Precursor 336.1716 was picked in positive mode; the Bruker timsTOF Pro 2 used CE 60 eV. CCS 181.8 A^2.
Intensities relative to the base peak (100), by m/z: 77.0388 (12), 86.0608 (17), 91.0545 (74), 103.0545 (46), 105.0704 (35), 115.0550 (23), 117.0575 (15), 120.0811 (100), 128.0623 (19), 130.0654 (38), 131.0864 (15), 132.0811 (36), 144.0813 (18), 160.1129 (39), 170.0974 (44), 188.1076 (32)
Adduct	[M+H]+
Diagnostic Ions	91.0545 = benzyl/tropylium
Formula	C20H21N3O2
Rdbe	12
Smiles	O=C1CCCN1CC(NCc1nc2ccccc2o1)c1ccccc1
Name	1-(2-{[(1,3-benzoxazol-2-yl)methyl]amino}-2-phenylethyl)pyrrolidin-2-one
